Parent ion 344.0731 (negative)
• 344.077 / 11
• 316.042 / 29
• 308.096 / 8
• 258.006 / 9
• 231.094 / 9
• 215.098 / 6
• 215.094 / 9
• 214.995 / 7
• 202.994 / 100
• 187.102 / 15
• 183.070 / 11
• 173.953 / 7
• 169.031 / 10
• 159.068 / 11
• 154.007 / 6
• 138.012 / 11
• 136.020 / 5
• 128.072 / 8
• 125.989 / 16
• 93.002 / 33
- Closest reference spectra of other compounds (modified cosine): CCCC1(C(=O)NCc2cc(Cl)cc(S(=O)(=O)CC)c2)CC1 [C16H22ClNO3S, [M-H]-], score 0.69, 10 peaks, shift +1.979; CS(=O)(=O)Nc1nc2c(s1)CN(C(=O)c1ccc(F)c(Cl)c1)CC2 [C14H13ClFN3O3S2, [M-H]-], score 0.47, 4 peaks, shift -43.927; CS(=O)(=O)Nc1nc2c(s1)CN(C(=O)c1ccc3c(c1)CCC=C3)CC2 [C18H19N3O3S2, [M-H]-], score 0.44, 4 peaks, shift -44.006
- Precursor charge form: [M-H]-
- Formulas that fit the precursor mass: C15H20ClNO4S (+0.6 ppm), C11H13F2N7O2S (-4.6 ppm), C11H16ClN7O2S (+8.4 ppm); 92 CHNOPSFCl formulas within 10 ppm
- Assigned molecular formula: C15H20ClNO4S
- Best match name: N-{[3-chloro-5-(ethanesulfonyl)phenyl]methyl}-1-methoxycyclobutane-1-carboxamide
- Give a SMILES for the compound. CCS(=O)(=O)c1cc(Cl)cc(CNC(=O)C2(OC)CCC2)c1
- Which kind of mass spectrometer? Bruker timsTOF Pro 2
- CE: 40 eV
- Collision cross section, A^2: 186.6
